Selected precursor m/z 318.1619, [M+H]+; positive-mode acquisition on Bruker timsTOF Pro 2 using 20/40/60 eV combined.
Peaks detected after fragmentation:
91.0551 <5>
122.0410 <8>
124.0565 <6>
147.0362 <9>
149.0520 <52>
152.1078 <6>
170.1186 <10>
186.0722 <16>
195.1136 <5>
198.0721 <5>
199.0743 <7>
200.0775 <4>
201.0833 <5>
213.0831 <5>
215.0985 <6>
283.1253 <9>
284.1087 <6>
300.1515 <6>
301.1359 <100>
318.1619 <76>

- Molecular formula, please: C17H20FN3O2
- Please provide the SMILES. N#Cc1cc(F)ccc1N1CCC(C2OCCC2C(N)=O)CC1
